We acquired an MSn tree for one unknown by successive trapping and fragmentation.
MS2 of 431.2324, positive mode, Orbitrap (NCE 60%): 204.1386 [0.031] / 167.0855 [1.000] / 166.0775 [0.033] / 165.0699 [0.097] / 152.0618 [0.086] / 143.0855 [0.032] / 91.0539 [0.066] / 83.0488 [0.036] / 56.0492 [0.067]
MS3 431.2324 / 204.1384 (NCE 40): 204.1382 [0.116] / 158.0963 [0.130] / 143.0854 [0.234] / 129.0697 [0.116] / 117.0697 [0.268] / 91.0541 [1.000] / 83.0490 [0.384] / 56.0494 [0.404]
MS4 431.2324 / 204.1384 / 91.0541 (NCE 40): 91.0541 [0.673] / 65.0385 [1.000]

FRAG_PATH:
C27H31N2O3+, minus C14H13NO2 gives C13H18NO+, minus C6H11NO gives C7H7+
Precursor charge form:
[M+H]+
Which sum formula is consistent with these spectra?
C27H30N2O3
Structure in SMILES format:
c1cccc(C(NC(=O)NCC(O)(c2ccccc2)C2CCOCC2)c2ccccc2)c1
